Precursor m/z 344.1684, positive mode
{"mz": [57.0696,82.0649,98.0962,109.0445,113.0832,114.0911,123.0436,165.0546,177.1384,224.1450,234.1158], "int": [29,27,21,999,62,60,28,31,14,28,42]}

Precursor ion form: [M+H]+. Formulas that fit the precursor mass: C13H25N7S2 (-0.5 ppm), C15H28F3NS2 (-1.2 ppm), C17H26FNO3S (-1.8 ppm), C11H26ClN5O5 (-3.3 ppm), C15H26ClN5S (+4.0 ppm); 19 CHNOPSFCl formulas within 5 ppm. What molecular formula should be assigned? C17H26FNO3S. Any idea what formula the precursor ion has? C17H27FNO3S+. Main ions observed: 234.1158 C10H20NO3S+, 114.0911 C6H12NO+, 113.0832 C6H11NO+, 109.0445 C7H6F+. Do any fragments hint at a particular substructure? 109.0445 = fluorobenzyl, 57.0696 = butyl cation. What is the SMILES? CCCCS(=O)(=O)N1CCC(COCc2ccc(F)cc2)CC1. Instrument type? Orbitrap ID-X. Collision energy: NCE 30%.
